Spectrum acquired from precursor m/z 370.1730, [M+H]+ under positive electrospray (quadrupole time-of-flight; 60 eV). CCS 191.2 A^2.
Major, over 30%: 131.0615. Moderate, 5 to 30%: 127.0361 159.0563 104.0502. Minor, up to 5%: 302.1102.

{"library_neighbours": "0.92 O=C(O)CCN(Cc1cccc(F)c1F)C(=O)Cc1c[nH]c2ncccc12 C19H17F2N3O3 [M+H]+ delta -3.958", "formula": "C21H21F2N3O", "smiles": "O=C(Cc1c[nH]c2ncccc12)N(Cc1cc(F)ccc1F)C1CCCC1", "name": "N-cyclopentyl-N-[(2,5-difluorophenyl)methyl]-2-{1H-pyrrolo[2,3-b]pyridin-3-yl}acetamide"}
